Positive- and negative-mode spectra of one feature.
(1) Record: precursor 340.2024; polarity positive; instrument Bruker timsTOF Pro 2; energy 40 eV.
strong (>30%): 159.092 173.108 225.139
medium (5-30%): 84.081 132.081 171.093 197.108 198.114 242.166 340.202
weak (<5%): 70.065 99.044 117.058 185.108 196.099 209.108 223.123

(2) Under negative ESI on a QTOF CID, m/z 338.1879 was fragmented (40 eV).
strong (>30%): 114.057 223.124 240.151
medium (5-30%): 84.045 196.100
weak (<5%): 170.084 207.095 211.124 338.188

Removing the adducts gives 339.1951 from 340.2024 as [M+H]+, 339.1952 from 338.1879 as [M-H]-.
{"formula": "C20H25N3O2", "fragments": "from the [M-H]- precursor, 240.151 C15H18N3-; 223.124 C15H15N2-; 196.100 C13H12N2-; 114.057 C5H8NO2-; 84.045 C4H6NO-", "smiles": "Cc1ccc(-c2c[nH]c(C3CCCCN3C(=O)C3CCOC3)n2)cc1"}
